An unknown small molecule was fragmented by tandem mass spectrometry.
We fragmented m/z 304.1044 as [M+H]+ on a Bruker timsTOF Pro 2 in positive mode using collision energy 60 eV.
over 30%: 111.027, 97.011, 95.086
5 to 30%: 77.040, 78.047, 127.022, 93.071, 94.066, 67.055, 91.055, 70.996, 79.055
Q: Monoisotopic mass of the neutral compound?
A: 303.0963
Q: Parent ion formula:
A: C13H22NO3S2+
Q: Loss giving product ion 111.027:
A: C7H15NO3S
Q: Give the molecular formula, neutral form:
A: C13H21NO3S2
Q: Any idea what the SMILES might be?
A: Cc1cc(S(=O)(=O)NC2CCCCC2CO)c(C)s1
